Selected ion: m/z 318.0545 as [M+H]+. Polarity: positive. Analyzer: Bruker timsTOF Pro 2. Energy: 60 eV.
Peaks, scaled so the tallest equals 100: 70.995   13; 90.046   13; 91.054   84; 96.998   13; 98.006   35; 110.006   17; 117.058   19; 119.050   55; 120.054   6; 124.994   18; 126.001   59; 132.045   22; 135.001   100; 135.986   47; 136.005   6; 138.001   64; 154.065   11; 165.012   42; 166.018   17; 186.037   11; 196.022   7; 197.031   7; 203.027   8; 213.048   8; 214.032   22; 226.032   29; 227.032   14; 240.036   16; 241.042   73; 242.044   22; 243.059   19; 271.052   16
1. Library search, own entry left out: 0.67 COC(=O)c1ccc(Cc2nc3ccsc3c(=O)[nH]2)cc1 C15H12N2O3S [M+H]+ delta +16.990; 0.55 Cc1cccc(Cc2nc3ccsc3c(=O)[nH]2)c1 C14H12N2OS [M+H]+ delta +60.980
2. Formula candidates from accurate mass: C14H11N3O4S (+0.6 ppm), C17H8ClN5 (+1.3 ppm), C14H14ClF2NOS (+6.2 ppm), C8H13F2N3O6S (-6.6 ppm), C7H11F3N5O4P (-9.0 ppm); 72 CHNOPSFCl formulas within 10 ppm
3. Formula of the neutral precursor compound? C14H11N3O4S
4. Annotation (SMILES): COc1cc(Cc2nc3ccsc3c(=O)[nH]2)ccc1[N+](=O)[O-]
